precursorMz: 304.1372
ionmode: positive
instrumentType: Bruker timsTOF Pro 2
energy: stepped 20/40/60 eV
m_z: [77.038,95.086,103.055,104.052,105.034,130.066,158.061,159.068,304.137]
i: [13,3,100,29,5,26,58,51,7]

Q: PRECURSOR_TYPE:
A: [M+H]+
Q: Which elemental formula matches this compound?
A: C17H21NO2S
Q: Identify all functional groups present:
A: benzene ring
Q: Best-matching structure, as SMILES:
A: o1cc(CS(=O)CC2CCCCC2)nc1-c1ccccc1
